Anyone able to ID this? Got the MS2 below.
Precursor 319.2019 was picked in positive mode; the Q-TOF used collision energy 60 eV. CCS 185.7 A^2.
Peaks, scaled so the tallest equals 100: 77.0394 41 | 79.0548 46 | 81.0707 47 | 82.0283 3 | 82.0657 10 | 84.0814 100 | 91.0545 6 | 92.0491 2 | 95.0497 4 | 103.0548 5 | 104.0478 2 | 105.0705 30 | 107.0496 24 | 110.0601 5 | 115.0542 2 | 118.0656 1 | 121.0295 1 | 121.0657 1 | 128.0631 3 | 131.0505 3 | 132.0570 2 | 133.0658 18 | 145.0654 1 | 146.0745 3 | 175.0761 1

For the [M+H]+ case the neutral comes to 319.2019 - 1.0073 = 318.1946 Da.
10 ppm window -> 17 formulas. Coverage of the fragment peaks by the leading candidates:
C18H26N2O3 +0.9 ppm, 100%
C11H23FN8O2 +5.7 ppm, 91%
C16H23FN6 -6.9 ppm, 92%
C14H22N8O +9.3 ppm, 99%
The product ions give C18H26N2O3 and C14H22N8O the same support; formula: C18H26N2O3 (+0.9 ppm, RDBE 7).
Main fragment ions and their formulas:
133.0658 C9H9O+, loss of C9H18N2O2
107.0496 C7H7O+, loss of C11H20N2O2
105.0705 C8H9+, loss of C10H18N2O3
84.0814 C5H10N+, loss of C13H17NO3; tetrahydropyridinium (piperidine type)
81.0707 C6H9+, loss of C12H18N2O3
79.0548 C6H7+, loss of C12H20N2O3
77.0394 C6H5+, loss of C12H22N2O3; phenyl
Substructure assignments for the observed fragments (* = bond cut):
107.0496 *C(*)Oc1ccccc1
84.0814 *C1CCN(*)CC1
81.0707 *C1CCC(*)CC1
79.0548 *c1ccccc1
Matched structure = 4-phenoxy-N-[(1r,4r)-4-hydroxycyclohexyl]piperidine-1-carboxamide, C18H26N2O3, O=C(NC1CCC(O)CC1)N1CCC(Oc2ccccc2)CC1
Be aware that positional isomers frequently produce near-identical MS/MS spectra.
